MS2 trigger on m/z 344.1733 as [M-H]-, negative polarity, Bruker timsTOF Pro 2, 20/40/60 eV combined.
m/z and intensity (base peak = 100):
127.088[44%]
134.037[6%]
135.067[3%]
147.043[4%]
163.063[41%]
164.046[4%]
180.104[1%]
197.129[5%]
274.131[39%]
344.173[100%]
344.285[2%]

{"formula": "C17H23N5O3", "precursor_ion": "C17H22N5O3-", "smiles": "CCCC(=O)N1CCCCC1C(=O)NCc1nc(-c2ccco2)n[nH]1", "name": "1-butanoyl-N-{[3-(furan-2-yl)-1H-1,2,4-triazol-5-yl]methyl}piperidine-2-carboxamide"}
